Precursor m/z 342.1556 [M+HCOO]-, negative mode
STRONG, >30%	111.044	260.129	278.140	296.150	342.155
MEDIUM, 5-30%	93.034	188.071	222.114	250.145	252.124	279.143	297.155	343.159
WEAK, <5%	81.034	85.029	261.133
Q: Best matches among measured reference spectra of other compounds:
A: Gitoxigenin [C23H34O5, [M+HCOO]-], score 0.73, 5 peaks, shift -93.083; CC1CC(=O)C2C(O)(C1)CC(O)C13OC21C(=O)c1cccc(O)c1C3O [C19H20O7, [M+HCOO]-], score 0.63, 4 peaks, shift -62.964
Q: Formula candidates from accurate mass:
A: C15H23NO5 (-0.8 ppm), C16H27NS2 (-3.7 ppm), C12H24FNO6 (-4.6 ppm), C16H19N5O (-5.3 ppm), C11H27N3O2S2 (+9.9 ppm); 19 CHNOPSFCl formulas within 10 ppm
Q: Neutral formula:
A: C15H23NO5
Q: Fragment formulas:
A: 296.150 C15H22NO5-; 278.140 C15H20NO4-; 260.129 C15H18NO3-; 222.114 C12H16NO3-; 111.044 C6H7O2-
Q: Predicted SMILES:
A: CC1(C)C(NC(=O)C2=CC(O)C(O)C(O)C2)C2CCOC21
Q: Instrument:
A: Bruker timsTOF Pro 2
Q: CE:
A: 20/40/60 eV combined
Q: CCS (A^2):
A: 180.3
